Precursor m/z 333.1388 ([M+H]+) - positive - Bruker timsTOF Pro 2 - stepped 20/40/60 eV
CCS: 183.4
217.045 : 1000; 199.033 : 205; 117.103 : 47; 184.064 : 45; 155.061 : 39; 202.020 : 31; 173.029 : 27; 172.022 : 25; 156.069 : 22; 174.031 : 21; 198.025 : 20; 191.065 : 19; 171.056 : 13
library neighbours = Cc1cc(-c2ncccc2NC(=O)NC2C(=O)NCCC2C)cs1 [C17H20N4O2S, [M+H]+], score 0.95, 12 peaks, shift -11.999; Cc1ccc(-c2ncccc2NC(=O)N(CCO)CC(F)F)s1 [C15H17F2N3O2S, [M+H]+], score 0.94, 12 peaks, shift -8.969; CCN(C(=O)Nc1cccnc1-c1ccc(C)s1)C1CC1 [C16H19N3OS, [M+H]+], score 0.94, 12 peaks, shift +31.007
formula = C16H20N4O2S
fragments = 217.045 C11H9N2OS+, 202.020 C10H6N2OS+, 199.033 C11H7N2S+, 117.103 C5H13N2O+
smiles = Cc1ccc(-c2ncccc2NC(=O)NC(C)C(=O)N(C)C)s1
